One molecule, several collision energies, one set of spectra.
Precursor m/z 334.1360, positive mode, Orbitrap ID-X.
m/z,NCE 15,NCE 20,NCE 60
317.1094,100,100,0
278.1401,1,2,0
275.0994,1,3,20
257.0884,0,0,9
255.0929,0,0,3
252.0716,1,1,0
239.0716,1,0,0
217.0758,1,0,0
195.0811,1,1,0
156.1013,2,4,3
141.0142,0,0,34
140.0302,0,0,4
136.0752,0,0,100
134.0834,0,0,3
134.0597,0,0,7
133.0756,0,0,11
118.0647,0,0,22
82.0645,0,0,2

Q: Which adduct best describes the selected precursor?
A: [M+NH4]+
Q: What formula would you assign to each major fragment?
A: 317.1094 C17H15F2N2O2+; 275.0994 C15H13F2N2O+; 141.0142 C7H3F2O+; 133.0756 C8H9N2+; 118.0647 C8H8N+
Q: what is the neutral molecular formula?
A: C17H14F2N2O2
Q: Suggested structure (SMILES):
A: CC(=O)N1CCc2ccc(NC(=O)c3c(F)cccc3F)cc21
